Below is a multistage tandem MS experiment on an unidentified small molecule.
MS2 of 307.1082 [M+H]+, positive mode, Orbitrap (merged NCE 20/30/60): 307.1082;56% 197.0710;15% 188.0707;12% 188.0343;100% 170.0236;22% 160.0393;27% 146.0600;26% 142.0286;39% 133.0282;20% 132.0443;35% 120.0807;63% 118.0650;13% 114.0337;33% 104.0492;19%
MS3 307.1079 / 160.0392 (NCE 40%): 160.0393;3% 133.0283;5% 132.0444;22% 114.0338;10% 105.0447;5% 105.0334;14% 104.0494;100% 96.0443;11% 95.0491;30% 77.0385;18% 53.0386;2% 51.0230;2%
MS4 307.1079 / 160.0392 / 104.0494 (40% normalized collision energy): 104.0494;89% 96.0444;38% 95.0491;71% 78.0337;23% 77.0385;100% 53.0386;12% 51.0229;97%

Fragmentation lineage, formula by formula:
C18H15N2O3+, minus C9H9NO gives C9H6NO2+, minus C2O2 gives C7H6N+
{"formula": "C18H14N2O3", "smiles": "N#CC(=Cc1ccc(O)c(O)c1)C(=O)N1CCc2ccccc21", "name": "Tyrphostin AG 528"}
